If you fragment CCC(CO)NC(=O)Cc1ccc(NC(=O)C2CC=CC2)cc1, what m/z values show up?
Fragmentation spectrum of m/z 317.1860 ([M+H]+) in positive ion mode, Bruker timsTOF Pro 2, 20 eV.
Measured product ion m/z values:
90.0915 | 100 C4H12NO+
106.0622 | 4
106.0642 | 5 C7H8N+
200.1078 | 19 C13H14NO+
228.1012 | 12 C14H14NO2+
246.1054 | 3
246.1131 | 12 C14H16NO3+
246.1224 | 5
246.1348 | 3 C14H18N2O2+
299.1784 | 6
300.1589 | 4 C18H22NO3+
300.1777 | 3
317.1848 | 80 C18H25N2O3+
